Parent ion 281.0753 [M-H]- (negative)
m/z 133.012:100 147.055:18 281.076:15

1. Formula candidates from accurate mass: C16H14N2OS (-0.4 ppm), C21H11F (-6.7 ppm), C8H10F4N6O (-9.4 ppm); 36 CHNOPSFCl formulas within 10 ppm
2. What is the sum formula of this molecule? C16H14N2OS
3. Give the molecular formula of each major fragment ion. 147.055 C8H7N2O-, 133.012 C8H5S-
4. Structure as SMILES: CC(NC(=O)c1csc2ccccc12)c1ccncc1
5. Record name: N-[1-(pyridin-4-yl)ethyl]-1-benzothiophene-3-carboxamide
6. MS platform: Bruker timsTOF Pro 2
7. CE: 20 eV
8. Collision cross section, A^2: 180.8
